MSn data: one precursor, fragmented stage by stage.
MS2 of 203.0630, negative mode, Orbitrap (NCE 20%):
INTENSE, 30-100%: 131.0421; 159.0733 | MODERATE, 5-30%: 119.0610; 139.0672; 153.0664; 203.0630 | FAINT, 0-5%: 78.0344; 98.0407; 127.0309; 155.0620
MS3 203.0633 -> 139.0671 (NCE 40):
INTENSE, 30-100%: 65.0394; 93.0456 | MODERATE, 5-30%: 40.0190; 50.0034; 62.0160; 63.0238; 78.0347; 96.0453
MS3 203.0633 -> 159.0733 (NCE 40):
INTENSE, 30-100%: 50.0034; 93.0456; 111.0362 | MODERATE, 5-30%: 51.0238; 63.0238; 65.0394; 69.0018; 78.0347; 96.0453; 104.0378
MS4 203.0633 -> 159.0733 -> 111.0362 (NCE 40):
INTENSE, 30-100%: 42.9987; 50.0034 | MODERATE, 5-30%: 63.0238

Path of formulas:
C8H9F2N2O2- -(CHFO2)-> C7H8FN2-
C8H9F2N2O2- -(CO2)-> C7H9F2N2- -(C2H5F)-> C5H4FN2-
Give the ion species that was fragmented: [M-H]-. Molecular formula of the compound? C8H10F2N2O2. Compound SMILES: CCn1nc(C)c(C(=O)O)c1C(F)F.
